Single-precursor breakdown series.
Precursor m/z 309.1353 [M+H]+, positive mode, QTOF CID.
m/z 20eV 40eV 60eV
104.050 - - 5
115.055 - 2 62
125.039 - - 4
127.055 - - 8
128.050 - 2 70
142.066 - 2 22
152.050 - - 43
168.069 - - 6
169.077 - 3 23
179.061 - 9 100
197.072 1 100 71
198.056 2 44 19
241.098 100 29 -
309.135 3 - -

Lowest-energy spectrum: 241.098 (C14H13N2O2+) on top. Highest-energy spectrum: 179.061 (C12H7N2+) on top.
For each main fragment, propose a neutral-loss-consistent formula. 241.098 C14H13N2O2+; 198.056 C12H8NO2+; 197.072 C12H9N2O+; 179.061 C12H7N2+; 169.077 C11H9N2+; 152.050 C11H6N+; 142.066 C10H8N+
Top-ranked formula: C17H16N4O2
Structure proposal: O=C(NCCn1ccnc1)c1ccc(-c2ccccc2)[nH]c1=O
